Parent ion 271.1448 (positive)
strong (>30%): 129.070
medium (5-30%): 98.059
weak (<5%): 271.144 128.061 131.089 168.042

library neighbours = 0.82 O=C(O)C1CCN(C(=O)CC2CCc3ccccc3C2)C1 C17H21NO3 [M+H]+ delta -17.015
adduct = [M+H-H2O]+
formula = C16H20N2O3
fragments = 129.070 C10H9+; 98.059 C5H8NO+
groups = amide, lactam, alcohol, benzene ring
smiles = CN1C(=O)CCC1C(=O)NCC1(O)Cc2ccccc2C1
name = N-[(2-hydroxy-2,3-dihydro-1H-inden-2-yl)methyl]-1-methyl-5-oxopyrrolidine-2-carboxamide
instrument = Bruker timsTOF Pro 2
collision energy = 20 eV
ccs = 174.4
